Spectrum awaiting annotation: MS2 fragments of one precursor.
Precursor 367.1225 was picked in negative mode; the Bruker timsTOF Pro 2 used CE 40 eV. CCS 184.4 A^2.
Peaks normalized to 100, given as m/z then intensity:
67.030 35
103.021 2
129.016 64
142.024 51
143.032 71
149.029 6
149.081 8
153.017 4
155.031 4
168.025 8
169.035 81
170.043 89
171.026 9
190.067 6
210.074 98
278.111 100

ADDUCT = [M+HCOO]-
FORMULA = C15H16F2N4O2
SMILES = O=C(NCCCn1ccnc1)NC1COc2cc(F)cc(F)c21
